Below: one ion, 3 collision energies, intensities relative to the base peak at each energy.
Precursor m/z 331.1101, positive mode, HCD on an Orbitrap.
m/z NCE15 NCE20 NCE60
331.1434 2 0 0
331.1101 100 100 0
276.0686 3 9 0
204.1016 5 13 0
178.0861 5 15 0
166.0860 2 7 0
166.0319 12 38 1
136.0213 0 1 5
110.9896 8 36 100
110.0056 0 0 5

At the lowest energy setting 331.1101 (C17H19N2O3S+) is the base peak; at the highest, 110.9896 (C5H3OS+) is.
Precursor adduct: [M+H]+. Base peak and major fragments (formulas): 204.1016 C12H14NO2+; 178.0861 C10H12NO2+; 166.0319 C8H8NOS+; 110.9896 C5H3OS+. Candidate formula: C17H18N2O3S. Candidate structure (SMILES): Cc1cc(OC2CN(C(=O)c3ccsc3)C2)cc(=O)n1C1CC1.
